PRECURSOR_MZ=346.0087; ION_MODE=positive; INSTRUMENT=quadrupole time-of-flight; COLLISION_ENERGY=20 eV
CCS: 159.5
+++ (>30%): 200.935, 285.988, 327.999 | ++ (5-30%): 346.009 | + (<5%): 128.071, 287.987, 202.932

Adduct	[M+H]+
Neutral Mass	345.0012
Neutral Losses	H2O (water) to 327.999; C2H4O2 (acetic acid) to 285.988
Formula	C13H13BrFNO4
Groups	carboxylic acid, amide, benzene ring, morpholine, aryl fluoride, aryl bromide
Smiles	O=C(O)CC1CN(C(=O)c2cc(F)ccc2Br)CCO1
